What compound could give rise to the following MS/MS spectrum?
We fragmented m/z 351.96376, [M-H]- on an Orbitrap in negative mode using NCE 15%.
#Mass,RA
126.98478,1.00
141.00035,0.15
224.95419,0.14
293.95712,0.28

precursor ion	C14H11BrNO3S-
formula	C14H12BrNO3S
smiles	O=C(COC(=O)c1ccsc1)NCc1ccc(Br)cc1
